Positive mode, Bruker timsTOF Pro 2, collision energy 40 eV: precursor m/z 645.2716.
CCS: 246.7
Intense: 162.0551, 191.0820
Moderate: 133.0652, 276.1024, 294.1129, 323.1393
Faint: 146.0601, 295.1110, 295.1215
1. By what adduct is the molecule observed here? [2M+H]+
2. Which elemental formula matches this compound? C19H18N2O3
3. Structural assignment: O=C1NCC(C(=O)NC2c3ccccc3CC2O)c2ccccc21
